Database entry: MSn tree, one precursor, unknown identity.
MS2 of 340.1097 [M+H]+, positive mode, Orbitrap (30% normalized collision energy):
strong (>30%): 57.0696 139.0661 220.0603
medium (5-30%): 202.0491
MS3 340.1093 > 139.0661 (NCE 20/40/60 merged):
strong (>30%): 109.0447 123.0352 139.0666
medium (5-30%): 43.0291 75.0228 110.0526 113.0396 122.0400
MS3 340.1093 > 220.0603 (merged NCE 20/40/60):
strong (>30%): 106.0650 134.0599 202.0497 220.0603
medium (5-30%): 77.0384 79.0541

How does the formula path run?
C18H15FN3O3+ -(C11H7NO3)-> C7H8FN2+
Question: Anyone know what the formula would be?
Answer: C18H14FN3O3
Question: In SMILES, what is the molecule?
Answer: Cn1c(=O)c(C(=O)NN=Cc2cccc(F)c2)c(O)c2ccccc21
